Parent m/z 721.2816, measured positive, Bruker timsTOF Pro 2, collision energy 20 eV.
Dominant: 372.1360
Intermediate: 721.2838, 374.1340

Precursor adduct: [2M+Na]+
Which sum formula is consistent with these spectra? C17H23N3O3S
